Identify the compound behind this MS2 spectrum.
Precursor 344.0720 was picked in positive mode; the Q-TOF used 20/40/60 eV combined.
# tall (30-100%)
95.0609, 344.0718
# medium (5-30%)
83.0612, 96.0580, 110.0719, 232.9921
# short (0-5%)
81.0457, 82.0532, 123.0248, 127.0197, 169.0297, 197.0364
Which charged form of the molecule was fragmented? [M+H]+. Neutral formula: C13H14FN3O5S. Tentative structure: Cn1nccc1CNS(=O)(=O)c1ccc(OCC(=O)O)c(F)c1. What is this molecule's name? 2-(2-fluoro-4-{[(1-methyl-1H-pyrazol-5-yl)methyl]sulfamoyl}phenoxy)acetic acid.
